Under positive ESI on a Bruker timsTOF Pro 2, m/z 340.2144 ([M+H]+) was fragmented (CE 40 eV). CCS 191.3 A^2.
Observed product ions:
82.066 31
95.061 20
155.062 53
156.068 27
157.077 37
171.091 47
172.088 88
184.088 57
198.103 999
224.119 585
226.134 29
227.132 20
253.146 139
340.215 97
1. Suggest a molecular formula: C19H25N5O
2. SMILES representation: CCCNC(=O)CN1CCN(c2ccnc(-c3ccccc3)n2)CC1
3. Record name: 2-[4-(2-phenylpyrimidin-4-yl)piperazin-1-yl]-N-propylacetamide
